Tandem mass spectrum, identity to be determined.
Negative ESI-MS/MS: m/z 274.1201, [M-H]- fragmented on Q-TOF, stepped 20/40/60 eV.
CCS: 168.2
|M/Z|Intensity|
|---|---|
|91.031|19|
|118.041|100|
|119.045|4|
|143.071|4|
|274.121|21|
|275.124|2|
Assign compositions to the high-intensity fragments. 143.071 C7H11O3-, 118.041 C6H4N3-, 91.031 C5H3N2-
Which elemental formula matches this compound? C14H17N3O3
Total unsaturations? 8
Q: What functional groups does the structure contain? carboxylic acid; nitrile; pyridine
Please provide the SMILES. N#Cc1ccnc(NCC(C(=O)O)C2CCOCC2)c1
